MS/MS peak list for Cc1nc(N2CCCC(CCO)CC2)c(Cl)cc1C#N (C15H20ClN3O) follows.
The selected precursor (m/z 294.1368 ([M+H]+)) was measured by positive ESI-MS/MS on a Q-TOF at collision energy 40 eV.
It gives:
strong (>30%): 180.033
medium (5-30%): 168.032 67.055 81.070 194.048 151.006 79.055
weak (<5%): 109.101 206.048 123.995 106.054
CCS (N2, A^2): 166.8
